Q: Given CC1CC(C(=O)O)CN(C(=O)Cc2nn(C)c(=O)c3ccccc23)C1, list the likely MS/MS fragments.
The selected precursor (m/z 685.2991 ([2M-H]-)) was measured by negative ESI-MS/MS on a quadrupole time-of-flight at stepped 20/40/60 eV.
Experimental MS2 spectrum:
>30%: 142.087 [C7H12NO2-]	342.146 [C18H20N3O4-]. 5-30%: 199.051 [C11H7N2O2-]. <5%: 173.072 [C10H9N2O-].
